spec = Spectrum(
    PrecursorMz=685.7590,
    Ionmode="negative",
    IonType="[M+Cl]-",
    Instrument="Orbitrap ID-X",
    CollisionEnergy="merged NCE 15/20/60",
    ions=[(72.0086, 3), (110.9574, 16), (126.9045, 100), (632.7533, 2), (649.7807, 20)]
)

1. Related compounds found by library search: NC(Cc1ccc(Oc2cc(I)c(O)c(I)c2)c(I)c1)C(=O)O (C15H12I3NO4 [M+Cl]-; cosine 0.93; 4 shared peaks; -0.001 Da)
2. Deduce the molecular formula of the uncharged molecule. C15H12I3NO4
3. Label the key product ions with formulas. 649.7807 C15H11I3NO4-; 126.9045 I-
4. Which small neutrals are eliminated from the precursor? ClH (hydrogen chloride) to 649.7807
5. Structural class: Organic acids and derivatives > Carboxylic acids and derivatives > Amino acids, peptides, and analogues
6. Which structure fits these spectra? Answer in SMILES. NC(Cc1cc(I)c(Oc2ccc(O)c(I)c2)c(I)c1)C(=O)O
7. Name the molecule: liothyronine
8. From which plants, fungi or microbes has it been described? Homo sapiens
